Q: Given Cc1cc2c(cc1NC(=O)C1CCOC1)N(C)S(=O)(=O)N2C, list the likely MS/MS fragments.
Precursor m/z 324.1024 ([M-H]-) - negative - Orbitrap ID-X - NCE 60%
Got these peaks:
      m/z  Relative
  67.0182        14
  85.0288        19
 146.0715        13
 162.1026        53
 196.0869        11
 214.0975        21
 244.1079       100
 260.1393        10
